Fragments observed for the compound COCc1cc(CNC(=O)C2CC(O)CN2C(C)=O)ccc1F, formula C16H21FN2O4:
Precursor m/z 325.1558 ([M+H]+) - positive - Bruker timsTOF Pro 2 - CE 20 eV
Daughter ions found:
Mid-size peaks [5-30%]: [223.1243 [C12H16FN2O+]; 153.0716 [C9H10FO+]; 86.0598 [C4H8NO+]; 248.1087 [C14H15FNO2+]; 293.1303 [C15H18FN2O3+]]
Big peaks [>30%]: [128.0709 [C6H10NO2+]; 265.1349 [C14H18FN2O2+]; 156.0659 [C7H10NO3+]]
